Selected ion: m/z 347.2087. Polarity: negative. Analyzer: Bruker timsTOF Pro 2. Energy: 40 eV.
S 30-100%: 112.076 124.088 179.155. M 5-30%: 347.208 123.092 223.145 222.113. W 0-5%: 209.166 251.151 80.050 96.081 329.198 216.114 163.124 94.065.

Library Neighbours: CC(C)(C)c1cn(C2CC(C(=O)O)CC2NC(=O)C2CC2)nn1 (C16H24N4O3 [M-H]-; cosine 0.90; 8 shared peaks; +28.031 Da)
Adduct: [M-H]-
Formula: C18H28N4O3
Precursor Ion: C18H27N4O3-
Fragments: 222.113 C12H16NO3-, 124.088 C6H10N3-, 123.092 C7H11N2-, 112.076 C6H10NO-
Rdbe: 7
Name: (3S,4R)-3-(4-tert-butyl-1H-1,2,3-triazol-1-yl)-4-cyclopentaneamidocyclopentane-1-carboxylic acid
Smiles: CC(C)(C)c1cn(C2CC(C(=O)O)CC2NC(=O)C2CCCC2)nn1
